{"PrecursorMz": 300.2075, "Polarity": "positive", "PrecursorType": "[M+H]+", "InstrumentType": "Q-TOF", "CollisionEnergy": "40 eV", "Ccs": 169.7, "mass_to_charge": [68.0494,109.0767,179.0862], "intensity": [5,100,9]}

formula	C18H25N3O
smiles	Cc1n[nH]c(C)c1CNCC1CCCOC1c1ccccc1
